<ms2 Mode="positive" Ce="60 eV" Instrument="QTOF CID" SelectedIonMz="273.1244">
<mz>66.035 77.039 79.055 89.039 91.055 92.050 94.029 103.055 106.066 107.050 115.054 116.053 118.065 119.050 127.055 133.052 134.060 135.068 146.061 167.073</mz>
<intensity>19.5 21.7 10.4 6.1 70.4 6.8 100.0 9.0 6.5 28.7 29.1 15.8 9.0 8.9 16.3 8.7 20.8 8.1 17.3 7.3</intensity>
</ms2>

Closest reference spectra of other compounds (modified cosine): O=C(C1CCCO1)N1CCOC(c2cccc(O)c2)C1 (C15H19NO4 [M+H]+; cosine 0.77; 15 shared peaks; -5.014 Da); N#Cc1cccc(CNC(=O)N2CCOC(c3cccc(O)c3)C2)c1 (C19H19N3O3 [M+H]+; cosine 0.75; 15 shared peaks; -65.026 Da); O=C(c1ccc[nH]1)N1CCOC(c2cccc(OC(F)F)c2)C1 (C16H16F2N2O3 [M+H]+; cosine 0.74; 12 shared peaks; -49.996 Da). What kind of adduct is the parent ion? [M+H]+. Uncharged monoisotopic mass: 272.1161. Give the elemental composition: C15H16N2O3. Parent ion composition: C15H17N2O3+. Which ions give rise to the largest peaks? 146.061 C9H8NO+, 134.060 C8H8NO+, 115.054 C9H7+, 107.050 C7H7O+, 94.029 C5H4NO+, 91.055 C7H7+, 77.039 C6H5+, 66.035 C4H4N+. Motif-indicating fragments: 91.055 = benzyl/tropylium, 77.039 = phenyl. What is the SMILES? N1(C(=O)c2ccc[nH]2)CCOC(c2cccc(O)c2)C1. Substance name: 3-[4-(1H-pyrrole-2-carbonyl)morpholin-2-yl]phenol.
